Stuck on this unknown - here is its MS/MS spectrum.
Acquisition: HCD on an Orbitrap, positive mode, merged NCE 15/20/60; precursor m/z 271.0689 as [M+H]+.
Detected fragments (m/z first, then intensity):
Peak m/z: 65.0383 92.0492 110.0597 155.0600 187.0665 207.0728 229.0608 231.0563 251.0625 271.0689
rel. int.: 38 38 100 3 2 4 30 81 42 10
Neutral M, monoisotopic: 270.0616. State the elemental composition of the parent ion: C12H10F3N2O2+. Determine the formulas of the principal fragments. 251.0625 C12H9F2N2O2+, 231.0563 C12H8FN2O2+, 207.0728 C11H9F2N2+, 92.0492 C6H6N+. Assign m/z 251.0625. C12H9F2N2O2+. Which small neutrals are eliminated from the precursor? FH (hydrogen fluoride) to 251.0625. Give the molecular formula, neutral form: C12H9F3N2O2. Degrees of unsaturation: 8. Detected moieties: carboxylic acid; pyridine; trifluoromethyl. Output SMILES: c1cccnc1Cn1cc(C(=O)O)c(C(F)(F)F)c1.
